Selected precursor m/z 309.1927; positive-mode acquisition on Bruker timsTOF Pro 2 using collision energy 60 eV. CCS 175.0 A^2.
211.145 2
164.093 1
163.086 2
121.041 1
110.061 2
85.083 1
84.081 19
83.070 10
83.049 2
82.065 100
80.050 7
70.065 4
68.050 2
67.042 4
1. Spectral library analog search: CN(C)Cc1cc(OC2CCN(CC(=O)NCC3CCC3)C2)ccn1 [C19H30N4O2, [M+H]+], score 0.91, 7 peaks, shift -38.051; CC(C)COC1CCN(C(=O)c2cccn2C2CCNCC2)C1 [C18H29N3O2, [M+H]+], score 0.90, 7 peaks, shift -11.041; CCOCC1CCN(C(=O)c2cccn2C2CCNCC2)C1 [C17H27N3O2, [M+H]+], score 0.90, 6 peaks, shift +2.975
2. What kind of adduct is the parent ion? [M+H]+
3. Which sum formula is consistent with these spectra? C15H24N4O3
4. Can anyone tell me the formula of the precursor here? C15H25N4O3+
5. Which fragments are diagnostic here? 70.065 = pyrrolinium (proline/pyrrolidine immonium)
6. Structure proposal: CCc1nc(C2CCCN2CC(=O)NCC2CCOC2)no1
